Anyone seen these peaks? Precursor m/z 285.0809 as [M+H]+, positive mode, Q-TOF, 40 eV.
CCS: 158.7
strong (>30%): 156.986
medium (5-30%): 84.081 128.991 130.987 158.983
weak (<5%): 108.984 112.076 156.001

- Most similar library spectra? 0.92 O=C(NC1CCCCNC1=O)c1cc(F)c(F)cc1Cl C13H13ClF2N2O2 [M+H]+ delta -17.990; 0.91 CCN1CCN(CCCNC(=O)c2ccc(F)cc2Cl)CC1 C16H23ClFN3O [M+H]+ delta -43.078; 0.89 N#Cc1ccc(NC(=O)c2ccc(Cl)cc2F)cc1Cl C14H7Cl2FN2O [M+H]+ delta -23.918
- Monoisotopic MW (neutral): 284.0728
- Which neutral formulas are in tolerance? C11H19ClFO3P (-2.9 ppm), C13H14ClFN2O2 (+3.0 ppm), C9H12F4N4S (+6.1 ppm), C6H11ClF2N8O (+8.4 ppm); 39 CHNOPSFCl formulas within 10 ppm
- What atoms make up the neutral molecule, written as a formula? C13H14ClFN2O2
- Annotated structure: O=C(NC1CCCCNC1=O)c1ccc(F)cc1Cl
